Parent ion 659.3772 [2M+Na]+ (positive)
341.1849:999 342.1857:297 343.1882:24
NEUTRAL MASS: 318.1943
FORMULA: C18H26N2O3
INSTRUMENT: Bruker timsTOF Pro 2
COLLISION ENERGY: 60 eV
CCS: 272.4
